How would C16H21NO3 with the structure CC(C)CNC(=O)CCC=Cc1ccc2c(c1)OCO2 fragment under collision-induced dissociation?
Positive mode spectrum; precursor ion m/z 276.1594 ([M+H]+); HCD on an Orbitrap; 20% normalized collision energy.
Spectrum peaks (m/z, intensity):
# 30-100%
276.160 [C16H22NO3+]; 135.044 [C8H7O2+]
# 5-30%
203.071 [C12H11O3+]; 161.060 [C10H9O2+]
# 0-5%
74.096 [C4H12N+]; 86.096 [C5H12N+]; 175.076 [C11H11O2+]; 57.070 [C4H9+]
